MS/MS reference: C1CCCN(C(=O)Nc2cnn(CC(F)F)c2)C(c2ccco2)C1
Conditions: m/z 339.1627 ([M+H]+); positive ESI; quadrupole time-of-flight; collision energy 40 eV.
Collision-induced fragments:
peak_list = [(79.0542, 0.08), (81.0338, 0.24), (81.0700, 0.06), (91.0545, 0.04), (93.0700, 0.05), (98.0968, 1.00), (121.0591, 0.04), (121.1016, 0.04), (148.0687, 0.21), (149.0970, 0.05), (174.0481, 0.21)]
Ion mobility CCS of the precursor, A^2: 177.3
